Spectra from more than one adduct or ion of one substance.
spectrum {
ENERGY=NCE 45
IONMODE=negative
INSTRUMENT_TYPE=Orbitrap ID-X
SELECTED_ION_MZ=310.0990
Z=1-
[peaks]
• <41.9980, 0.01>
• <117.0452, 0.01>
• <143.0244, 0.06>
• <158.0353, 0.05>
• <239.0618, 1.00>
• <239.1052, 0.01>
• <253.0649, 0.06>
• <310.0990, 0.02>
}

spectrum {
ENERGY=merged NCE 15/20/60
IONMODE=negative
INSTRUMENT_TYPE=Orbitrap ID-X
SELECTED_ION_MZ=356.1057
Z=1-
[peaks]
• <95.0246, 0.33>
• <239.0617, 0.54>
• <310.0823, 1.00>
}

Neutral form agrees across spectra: 311.1063 from 310.0990 as [M-H]-; 311.1075 from 356.1057 as [M+HCOO]-.
formula	C17H14FN3O2
fragments	from the [M-H]- precursor, 158.0353 C8H4N3O-
smiles	CCc1nnc(-c2ccc(NC(=O)c3ccc(F)cc3)cc2)o1
